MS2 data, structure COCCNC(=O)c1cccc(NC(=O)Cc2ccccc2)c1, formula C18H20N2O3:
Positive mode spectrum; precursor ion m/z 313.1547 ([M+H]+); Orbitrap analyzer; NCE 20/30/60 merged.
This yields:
238.0862 100 [C15H12NO2+]; 91.0541 34 [C7H7+]; 281.1285 29 [C17H17N2O2+]; 182.0964 17 [C13H12N+]; 165.0698 16; 313.1545 13 [C18H21N2O3+]; 184.0756 13; 167.0729 6
180.0808 5 [C13H10N+]; 181.0885 4 [C13H11N+]; 92.0493 3 [C6H6N+]; 110.0599 3; 120.0442 3 [C7H6NO+]; 210.0915 2 [C14H12NO+]; 155.0854 2
